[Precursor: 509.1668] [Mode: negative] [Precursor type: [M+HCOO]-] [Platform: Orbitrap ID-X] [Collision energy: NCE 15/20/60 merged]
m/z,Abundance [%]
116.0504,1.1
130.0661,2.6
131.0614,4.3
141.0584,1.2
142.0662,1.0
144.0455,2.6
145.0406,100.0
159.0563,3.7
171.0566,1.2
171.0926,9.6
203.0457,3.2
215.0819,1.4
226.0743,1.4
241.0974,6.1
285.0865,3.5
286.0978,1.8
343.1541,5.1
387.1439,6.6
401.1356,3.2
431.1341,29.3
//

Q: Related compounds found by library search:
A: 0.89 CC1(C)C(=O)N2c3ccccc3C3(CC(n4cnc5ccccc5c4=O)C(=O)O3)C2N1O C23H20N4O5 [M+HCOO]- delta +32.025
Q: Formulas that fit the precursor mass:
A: C13H26F2N6O10 (+1.6 ppm), C16H34ClFN4O4S2 (-1.7 ppm), C24H24N4O6 (-2.1 ppm), C21H33FO6S2 (-3.6 ppm), C17H29F5N4OS2 (-3.7 ppm); 142 CHNOPSFCl formulas within 5 ppm
Q: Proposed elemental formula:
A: C24H24N4O6
Q: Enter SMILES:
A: COC(=O)C(CC1(O)c2ccccc2N2C(=O)C(C)(C)N(O)C21)n1cnc2ccccc2c1=O
Q: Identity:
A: Tryptoquivaline R
